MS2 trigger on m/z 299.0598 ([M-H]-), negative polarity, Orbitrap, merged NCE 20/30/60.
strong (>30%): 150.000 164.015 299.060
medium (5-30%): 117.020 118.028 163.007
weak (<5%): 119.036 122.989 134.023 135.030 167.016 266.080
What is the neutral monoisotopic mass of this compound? 300.0681
Formulas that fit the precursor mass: C14H12N4O2S (-3.4 ppm), C8H17ClN4O4S (+3.9 ppm), C12H11F3N4S (+4.7 ppm); 25 CHNOPSFCl formulas within 5 ppm
Neutral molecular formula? C14H12N4O2S
Assigned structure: COc1ccc(C(=O)CSc2ncnc3nc[nH]c23)cc1
